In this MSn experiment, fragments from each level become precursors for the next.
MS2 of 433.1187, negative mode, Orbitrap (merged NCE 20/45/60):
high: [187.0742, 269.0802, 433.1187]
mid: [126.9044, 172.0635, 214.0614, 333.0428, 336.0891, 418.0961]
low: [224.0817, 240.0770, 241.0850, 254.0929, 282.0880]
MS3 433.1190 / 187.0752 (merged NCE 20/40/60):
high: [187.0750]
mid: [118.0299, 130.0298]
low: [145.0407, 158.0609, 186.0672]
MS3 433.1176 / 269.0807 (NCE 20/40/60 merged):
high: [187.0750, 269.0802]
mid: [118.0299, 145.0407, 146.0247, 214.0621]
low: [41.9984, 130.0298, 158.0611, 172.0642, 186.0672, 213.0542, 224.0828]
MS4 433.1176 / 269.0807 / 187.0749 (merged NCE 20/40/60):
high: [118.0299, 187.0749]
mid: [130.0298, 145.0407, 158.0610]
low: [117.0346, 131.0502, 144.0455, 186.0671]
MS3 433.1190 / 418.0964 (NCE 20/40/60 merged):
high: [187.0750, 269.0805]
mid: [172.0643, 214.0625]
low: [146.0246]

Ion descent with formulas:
C19H21N4O6S-, minus CH3 gives C18H18N4O6S-
adduct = [M-H]-
formula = C19H22N4O6S
smiles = COc1ccc(-c2c(C)nn3c2NC(=O)CCC3=O)cc1S(=O)(=O)N1CCOCC1
name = 3-[4-METHOXY-3-(MORPHOLINE-4-SULFONYL)PHENYL]-2-METHYL-4H,5H,6H,7H,8H-PYRAZOLO[1,5-A][1,3]DIAZEPINE-5,8-DIONE
